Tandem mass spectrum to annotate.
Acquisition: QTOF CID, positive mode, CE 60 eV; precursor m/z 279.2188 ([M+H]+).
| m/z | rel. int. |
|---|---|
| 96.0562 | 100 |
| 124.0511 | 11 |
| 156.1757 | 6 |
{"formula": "C15H26N4O", "smiles": "CCC1(CC)CCCN(C(=O)CCc2nnc[nH]2)CC1"}
